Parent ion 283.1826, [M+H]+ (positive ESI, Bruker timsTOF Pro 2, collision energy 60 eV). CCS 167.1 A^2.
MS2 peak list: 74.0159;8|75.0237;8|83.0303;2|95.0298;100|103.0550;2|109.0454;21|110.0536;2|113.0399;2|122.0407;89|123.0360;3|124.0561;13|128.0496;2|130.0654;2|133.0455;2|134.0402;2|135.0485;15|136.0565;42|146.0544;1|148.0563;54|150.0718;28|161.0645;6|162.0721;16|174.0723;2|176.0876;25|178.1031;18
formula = C15H23FN2O2
fragments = 178.1031 C11H13FN+; 176.0876 C11H11FN+; 150.0718 C9H9FN+; 148.0563 C9H7FN+; 136.0565 C8H7FN+; 122.0407 C7H5FN+; 109.0454 C7H6F+; 95.0298 C6H4F+
smiles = CC(O)C(O)CNC1CCCN(c2cccc(F)c2)C1
